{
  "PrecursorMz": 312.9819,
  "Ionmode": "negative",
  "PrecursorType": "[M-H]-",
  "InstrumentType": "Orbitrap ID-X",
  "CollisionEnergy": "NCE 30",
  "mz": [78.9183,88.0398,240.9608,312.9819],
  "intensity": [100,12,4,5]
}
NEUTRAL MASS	313.9902
FORMULA	C11H11BrN2O4
FRAGMENTS	240.9608 C8H6BrN2O2-; 88.0398 C3H6NO2-; 78.9183 Br-
GROUPS	amide, alcohol, benzene ring, aryl bromide
SMILES	O1COc2cc(Br)c(C=NNC(=O)C(C)O)cc21
